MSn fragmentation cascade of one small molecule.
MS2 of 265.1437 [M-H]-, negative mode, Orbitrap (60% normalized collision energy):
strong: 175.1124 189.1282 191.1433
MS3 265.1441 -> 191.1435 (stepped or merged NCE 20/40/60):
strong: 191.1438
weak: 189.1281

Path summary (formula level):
C15H21O4- -(C2H2O3)-> C13H19O-
Question: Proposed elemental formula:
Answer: C15H22O4
Question: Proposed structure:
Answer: C(O)C1(C)CC23C(C)C(=O)CC2C1CCC3C(=O)O
